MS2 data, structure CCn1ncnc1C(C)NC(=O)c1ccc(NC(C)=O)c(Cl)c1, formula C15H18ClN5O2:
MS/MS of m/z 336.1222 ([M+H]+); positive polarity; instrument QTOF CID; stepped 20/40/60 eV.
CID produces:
MINOR [0-5%]: 154.990 | INTERMEDIATE [5-30%]: 336.123 [C15H19ClN5O2+], 126.011 [C6H5ClN+], 124.088 [C6H10N3+], 96.056 [C4H6N3+], 90.035 [C6H4N+] | DOMINANT [30-100%]: 196.017 [C9H7ClNO2+], 154.006 [C7H5ClNO+]
